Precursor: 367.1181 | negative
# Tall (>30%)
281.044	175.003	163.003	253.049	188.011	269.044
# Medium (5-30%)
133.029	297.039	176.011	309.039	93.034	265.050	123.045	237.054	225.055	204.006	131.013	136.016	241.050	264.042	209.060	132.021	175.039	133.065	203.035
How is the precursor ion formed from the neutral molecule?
[M-H]-
Proposed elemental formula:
C21H20O6
Product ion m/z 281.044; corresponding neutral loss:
C5H10O
Which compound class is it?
Flavonoids / Flavones
Which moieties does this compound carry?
phenol, methoxy, benzene ring, prenyl
2D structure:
COc1ccc(-c2oc3c(CC=C(C)C)c(O)cc(O)c3c(=O)c2O)cc1
Identified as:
Icaritin
Known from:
Epimedium wushanense, Epimedium diphyllum, Epimedium acuminatum
Which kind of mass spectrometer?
Orbitrap ID-X
Collision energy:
60% (normalized)
